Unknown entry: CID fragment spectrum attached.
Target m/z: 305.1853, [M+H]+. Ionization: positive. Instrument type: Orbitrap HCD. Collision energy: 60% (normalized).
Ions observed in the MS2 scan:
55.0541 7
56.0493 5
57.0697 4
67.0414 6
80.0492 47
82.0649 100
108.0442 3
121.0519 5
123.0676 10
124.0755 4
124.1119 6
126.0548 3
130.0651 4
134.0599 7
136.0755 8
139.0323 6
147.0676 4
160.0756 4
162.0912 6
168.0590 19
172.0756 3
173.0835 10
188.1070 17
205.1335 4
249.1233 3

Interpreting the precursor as [M+H]+ gives M = 305.1853 - 1.0073, i.e. 304.1780 Da.
My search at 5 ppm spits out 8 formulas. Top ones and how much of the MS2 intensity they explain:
C11H25N6O2P +1.2 ppm, 81%
C17H24N2O3 -2.2 ppm, 91%
C10H21FN8O2 +2.9 ppm, 84%
Checked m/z 249.1233 again - fits C13H17N2O3+ under C17H24N2O3, nothing fits under C10H21FN8O2.
We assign C17H24N2O3, which fits the MS/MS peaks best (-2.2 ppm; RDBE = 7).
Fragment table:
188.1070 C12H14NO+, loss of C5H11NO2
173.0835 C11H11NO+, loss of C6H14NO2
136.0755 C8H10NO+, loss of C9H15NO2
134.0599 C8H8NO+, loss of C9H17NO2
123.0676 C7H9NO+, loss of C10H16NO2
82.0649 C5H8N+, loss of C12H17NO3
80.0492 C5H6N+, loss of C12H19NO3
Putative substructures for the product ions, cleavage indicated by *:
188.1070 *CC1CC(*)CN1c1ccccc1OC
173.0835 *C1CC(*)N(c2ccccc2OC)C1
136.0755 *CN(*)c1ccccc1OC
134.0599 *CN(*)c1ccccc1OC
Correct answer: CC(C)(C)OC(=O)N1CC2CC1CN2c1ccccc1OC with formula C17H24N2O3
